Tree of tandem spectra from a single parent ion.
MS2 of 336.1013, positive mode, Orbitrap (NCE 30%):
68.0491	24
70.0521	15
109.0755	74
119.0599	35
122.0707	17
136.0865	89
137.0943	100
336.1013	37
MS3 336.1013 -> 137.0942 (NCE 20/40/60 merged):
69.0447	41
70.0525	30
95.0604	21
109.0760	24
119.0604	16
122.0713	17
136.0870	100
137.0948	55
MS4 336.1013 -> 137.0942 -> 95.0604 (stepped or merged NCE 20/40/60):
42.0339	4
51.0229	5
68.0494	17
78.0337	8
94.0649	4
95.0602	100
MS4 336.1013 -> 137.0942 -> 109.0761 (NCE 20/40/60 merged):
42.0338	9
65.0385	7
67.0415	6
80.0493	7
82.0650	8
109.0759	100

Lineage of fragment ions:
C15H18N3O4S+ -(C8H7O4S)-> C7H11N3+ -(C2H4N)-> C5H7N2+
C15H18N3O4S+ -(C8H7O4S)-> C7H11N3+ -(CH2N)-> C6H9N2+
Precursor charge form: [M+H]+. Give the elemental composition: C15H17N3O4S. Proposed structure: Cn1cc(NS(=O)(=O)c2ccc(CC(=O)O)cc2)c(C2CC2)n1.
